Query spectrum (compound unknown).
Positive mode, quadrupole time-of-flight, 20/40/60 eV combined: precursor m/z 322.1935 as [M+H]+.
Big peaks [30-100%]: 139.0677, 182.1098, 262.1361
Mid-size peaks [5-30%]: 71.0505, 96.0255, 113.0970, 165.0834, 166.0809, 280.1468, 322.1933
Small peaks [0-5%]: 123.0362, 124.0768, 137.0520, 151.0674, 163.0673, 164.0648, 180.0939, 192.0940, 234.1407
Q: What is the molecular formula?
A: C17H24FN3O2
Q: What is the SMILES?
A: CC(C)OC1(C(=O)N2CCN(c3cccc(F)n3)CC2)CCC1
